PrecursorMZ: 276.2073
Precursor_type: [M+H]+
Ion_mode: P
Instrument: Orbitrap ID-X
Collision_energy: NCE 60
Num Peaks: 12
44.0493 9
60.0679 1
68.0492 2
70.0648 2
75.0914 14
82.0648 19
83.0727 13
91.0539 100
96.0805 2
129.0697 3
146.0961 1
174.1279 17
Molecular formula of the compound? C16H25N3O
Proposed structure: CN(C)N(C)C(=O)C1(Cc2ccccc2)CCCNC1
